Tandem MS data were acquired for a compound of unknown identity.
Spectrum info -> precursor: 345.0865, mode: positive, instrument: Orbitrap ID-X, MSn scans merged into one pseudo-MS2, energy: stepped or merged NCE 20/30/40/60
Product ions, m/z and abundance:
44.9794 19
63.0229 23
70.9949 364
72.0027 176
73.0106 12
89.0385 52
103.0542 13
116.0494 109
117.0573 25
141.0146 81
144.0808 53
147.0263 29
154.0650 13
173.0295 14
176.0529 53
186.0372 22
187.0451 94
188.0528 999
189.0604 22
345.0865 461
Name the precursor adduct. [M+H]+. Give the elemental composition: C18H14F2N2OS. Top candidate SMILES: c1(C)csc(-c2ccc(CNC(=O)c3cc(F)cc(F)c3)cc2)n1. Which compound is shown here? 3,5-DIFLUORO-N-{[4-(4-METHYL-1,3-THIAZOL-2-YL)PHENYL]METHYL}BENZAMIDE.
